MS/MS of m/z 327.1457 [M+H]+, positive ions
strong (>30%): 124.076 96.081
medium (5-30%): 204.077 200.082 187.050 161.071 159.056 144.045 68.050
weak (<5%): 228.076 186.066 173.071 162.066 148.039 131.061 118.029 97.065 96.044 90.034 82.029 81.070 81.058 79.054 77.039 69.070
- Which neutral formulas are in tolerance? C17H18N4O3 (+1.6 ppm), C14H19FN4O4 (-1.9 ppm), C13H23FO8 (+2.2 ppm), C14H22ClF3N2O (+3.5 ppm), C13H14N10O (+9.9 ppm); 46 CHNOPSFCl formulas within 10 ppm
- Formula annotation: C17H18N4O3
- Product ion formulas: 200.082 C11H10N3O+, 187.050 C10H7N2O2+, 124.076 C7H10NO+, 96.081 C6H10N+, 68.050 C4H6N+
- What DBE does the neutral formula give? 11
- Canonical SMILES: C1(N2CC(NC(=O)c3cccc(-c4nnc(C)o4)c3)CC2=O)CC1
- Best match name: N-(1-cyclopropyl-5-oxopyrrolidin-3-yl)-3-(5-methyl-1,3,4-oxadiazol-2-yl)benzamide
- Instrument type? Bruker timsTOF Pro 2
- Energy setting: 40 eV
- Collision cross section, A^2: 179.5
